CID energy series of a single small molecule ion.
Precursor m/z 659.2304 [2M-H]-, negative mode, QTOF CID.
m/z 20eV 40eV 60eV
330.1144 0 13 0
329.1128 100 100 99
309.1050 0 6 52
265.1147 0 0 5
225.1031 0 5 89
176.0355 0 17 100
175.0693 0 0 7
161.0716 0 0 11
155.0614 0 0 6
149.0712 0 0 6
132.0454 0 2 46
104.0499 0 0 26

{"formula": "C15H17F3N2O3", "smiles": "O=C(O)c1cccc(CNC(=O)N2CCCC(C(F)(F)F)C2)c1"}
